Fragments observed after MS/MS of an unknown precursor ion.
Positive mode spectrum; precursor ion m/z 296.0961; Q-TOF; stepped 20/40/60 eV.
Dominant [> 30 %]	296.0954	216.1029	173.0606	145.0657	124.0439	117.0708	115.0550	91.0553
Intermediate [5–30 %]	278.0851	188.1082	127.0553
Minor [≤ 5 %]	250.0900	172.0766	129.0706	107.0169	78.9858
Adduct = [M+H]+
Formula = C14H17NO4S
Smiles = CS(=O)(=O)CCN1C(=O)CC(Cc2ccccc2)C1=O
